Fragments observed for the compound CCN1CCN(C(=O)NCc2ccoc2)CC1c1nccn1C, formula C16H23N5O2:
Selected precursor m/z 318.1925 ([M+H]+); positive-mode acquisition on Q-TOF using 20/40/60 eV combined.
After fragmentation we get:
Peak m/z | Rel. Int.
--- | ---
81.034 | 10
83.061 | 100
84.081 | 19
96.069 | 4
97.076 | 25
111.092 | 40
112.100 | 32
113.108 | 71
155.106 | 61
195.161 | 50
236.140 | 82
318.193 | 30
